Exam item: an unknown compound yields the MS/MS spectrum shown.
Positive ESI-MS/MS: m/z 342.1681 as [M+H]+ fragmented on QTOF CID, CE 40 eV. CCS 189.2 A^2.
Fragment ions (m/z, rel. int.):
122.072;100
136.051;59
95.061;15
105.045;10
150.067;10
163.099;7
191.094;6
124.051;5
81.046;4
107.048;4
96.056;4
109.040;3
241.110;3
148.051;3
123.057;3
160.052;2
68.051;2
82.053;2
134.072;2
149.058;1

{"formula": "C16H19N7O2", "name": "N-(2-methoxyphenyl)-3-methyl-5-{[(1-methyl-1H-1,2,3-triazol-5-yl)methyl]amino}-1H-pyrazole-4-carboxamide", "smiles": "COc1ccccc1NC(=O)c1c(C)n[nH]c1NCc1cnnn1C"}
